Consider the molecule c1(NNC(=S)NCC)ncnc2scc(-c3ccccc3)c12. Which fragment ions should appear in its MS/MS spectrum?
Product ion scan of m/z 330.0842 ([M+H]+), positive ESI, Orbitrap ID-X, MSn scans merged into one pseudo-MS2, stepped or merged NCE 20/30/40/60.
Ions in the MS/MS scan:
89.0385 <36>, 138.0337 <57>, 151.0211 <24>, 161.0167 <27>, 165.0446 <146>, 209.0168 <75> <C12H5N2S+>, 211.0324 <27> <C12H7N2S+>, 225.0355 <135> <C12H7N3S+>, 226.0433 <1000> <C12H8N3S+>, 227.0273 <284>, 227.0511 <155> <C12H9N3S+>, 228.0590 <66> <C12H10N3S+>, 243.0699 <264> <C12H11N4S+>, 285.0265 <685> <C13H9N4S2+>, 313.0578 <37> <C15H13N4S2+>, 330.0843 <126> <C15H16N5S2+>
